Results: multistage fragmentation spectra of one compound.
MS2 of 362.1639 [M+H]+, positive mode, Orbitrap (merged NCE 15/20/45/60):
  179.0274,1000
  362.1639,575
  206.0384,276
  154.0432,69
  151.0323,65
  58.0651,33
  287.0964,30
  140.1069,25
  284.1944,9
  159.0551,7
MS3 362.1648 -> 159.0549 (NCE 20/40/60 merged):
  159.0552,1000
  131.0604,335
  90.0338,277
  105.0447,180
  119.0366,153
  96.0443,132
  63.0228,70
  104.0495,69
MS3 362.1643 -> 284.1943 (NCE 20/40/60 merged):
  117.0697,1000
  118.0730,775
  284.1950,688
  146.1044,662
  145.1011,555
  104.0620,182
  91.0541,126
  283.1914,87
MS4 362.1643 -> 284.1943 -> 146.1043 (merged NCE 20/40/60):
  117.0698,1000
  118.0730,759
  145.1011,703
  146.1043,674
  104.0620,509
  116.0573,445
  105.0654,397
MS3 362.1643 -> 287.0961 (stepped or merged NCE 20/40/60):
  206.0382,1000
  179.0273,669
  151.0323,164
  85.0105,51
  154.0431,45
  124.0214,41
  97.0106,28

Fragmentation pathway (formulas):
C17H24N5O2S+ -(C8H17N3OS)-> C9H7N2O+
C17H24N5O2S+ -(C3H9NO)-> C14H15N4OS+
MolecularFormula: C17H23N5O2S. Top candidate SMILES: CCc1csc(-n2cc(C(=O)N3CCC4OCCN(C)C4C3)cn2)n1.
